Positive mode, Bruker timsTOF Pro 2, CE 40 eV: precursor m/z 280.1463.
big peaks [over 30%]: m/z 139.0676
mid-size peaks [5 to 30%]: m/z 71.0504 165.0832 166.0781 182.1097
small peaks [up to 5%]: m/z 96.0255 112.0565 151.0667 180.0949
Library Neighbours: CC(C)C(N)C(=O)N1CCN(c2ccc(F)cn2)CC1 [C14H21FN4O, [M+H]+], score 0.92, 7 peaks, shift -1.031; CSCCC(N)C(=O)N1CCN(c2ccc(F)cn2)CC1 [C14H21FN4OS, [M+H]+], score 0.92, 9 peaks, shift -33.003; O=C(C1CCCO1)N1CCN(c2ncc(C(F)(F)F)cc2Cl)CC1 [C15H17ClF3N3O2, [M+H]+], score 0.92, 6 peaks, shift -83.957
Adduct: [M+H]+
Candidate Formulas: C16H22ClNO (+0.1 ppm), C15H22NO2P (+0.7 ppm), C14H18FN3O2 (+2.6 ppm), C9H21N5O3S (+9.0 ppm); 14 CHNOPSFCl formulas within 10 ppm
Formula: C14H18FN3O2
Smiles: O=C(C1CCCO1)N1CCN(c2cccc(F)n2)CC1
Name: 1-(6-fluoropyridin-2-yl)-4-(oxolane-2-carbonyl)piperazine
